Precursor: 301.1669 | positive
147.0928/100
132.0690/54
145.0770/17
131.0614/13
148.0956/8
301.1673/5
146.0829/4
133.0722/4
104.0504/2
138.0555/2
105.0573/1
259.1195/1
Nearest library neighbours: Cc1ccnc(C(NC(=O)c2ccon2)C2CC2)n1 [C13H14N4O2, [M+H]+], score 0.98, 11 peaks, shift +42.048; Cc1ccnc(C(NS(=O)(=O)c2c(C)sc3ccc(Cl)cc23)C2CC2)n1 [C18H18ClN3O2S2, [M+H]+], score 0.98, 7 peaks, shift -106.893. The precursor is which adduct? [M+H]+. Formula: C16H20N4O2. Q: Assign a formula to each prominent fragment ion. 147.0928 C9H11N2+, 145.0770 C9H9N2+, 132.0690 C8H8N2+, 131.0614 C8H7N2+. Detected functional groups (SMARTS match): amide, pyrimidine. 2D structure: C1CC1C(NC(=O)c1cc(C(C)C)on1)c1nccc(C)n1. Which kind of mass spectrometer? Bruker timsTOF Pro 2. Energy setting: stepped 20/40/60 eV. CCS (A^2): 176.7.
